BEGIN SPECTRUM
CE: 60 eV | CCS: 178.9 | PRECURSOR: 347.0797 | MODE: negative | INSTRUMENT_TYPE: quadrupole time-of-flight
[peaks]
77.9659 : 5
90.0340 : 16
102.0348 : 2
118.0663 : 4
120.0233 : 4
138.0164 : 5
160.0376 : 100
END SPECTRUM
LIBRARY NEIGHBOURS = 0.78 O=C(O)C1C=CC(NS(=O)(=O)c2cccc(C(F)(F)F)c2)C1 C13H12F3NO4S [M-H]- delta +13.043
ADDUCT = [M-H]-
NEUTRAL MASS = 348.0868
FORMULA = C13H15F3N4O2S
FRAGMENTS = 160.0376 C7H5F3N-; 138.0164 C7H2F2N-; 90.0340 C6H4N-
SMILES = CCn1cc(S(=O)(=O)NCCc2ccc(C(F)(F)F)cn2)cn1
